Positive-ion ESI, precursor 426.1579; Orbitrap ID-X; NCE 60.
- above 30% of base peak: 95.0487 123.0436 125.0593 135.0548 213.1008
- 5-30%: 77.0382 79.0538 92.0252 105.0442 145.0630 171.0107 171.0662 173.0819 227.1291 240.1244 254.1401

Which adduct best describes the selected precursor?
[M+H]+
What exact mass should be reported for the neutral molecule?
425.1522
Assigned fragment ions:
254.1401 C14H16N5+, 240.1244 C13H14N5+, 227.1291 C13H15N4+, 171.0107 C7H7O3S+, 95.0487 C6H7O+
Motif-indicating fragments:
77.0382 = phenyl
What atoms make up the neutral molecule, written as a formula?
C21H23N5O3S
Top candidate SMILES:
COc1ccc(S(=O)(=O)N(C)c2nc3ccccc3n3c(CC(C)C)nnc23)cc1
